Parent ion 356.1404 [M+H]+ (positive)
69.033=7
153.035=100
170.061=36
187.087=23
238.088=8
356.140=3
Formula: C19H18FN3O3
Fragments: 187.087 C11H11N2O+, 170.061 C8H9FNO2+, 153.035 C8H6FO2+, 69.033 C4H5O+
Smiles: COc1ccc(C(=O)NCC(C)c2nc(-c3ccccc3)no2)c(F)c1
Instrument: Orbitrap ID-X
Collision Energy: NCE 20%
